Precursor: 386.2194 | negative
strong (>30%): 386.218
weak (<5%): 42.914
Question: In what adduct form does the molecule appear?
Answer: [M-H]-
Question: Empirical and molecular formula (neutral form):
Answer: C20H29N5O3
Question: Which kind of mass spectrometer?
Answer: Orbitrap ID-X
Question: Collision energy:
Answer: NCE 20%
